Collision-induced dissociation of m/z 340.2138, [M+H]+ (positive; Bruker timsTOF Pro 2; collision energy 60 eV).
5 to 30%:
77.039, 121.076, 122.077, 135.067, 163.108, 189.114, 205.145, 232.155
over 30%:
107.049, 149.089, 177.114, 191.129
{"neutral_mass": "339.2059", "precursor_ion": "C19H26N5O+", "fragments": "232.155 C12H18N5+, 205.145 C11H17N4+, 191.129 C10H15N4+, 189.114 C10H13N4+, 177.114 C9H13N4+, 135.067 C6H7N4+, 107.049 C7H7O+, 77.039 C6H5+", "formula": "C19H25N5O", "smiles": "Oc1cccc(CN2CCN(c3cc(N4CCCC4)ncn3)CC2)c1"}
